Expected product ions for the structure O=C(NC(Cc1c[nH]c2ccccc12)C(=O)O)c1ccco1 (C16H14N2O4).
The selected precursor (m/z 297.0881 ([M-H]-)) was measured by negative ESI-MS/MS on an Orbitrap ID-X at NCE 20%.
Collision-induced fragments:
41.9980[10][CNO-] 110.0238[21][C5H4NO2-] 116.0496[7][C8H6N-] 124.0394[17][C6H6NO2-] 150.0184[4][C7H4NO3-] 168.0289[100][C7H6NO4-] 253.0965[19][C15H13N2O2-] 297.0862[51][C16H13N2O4-].
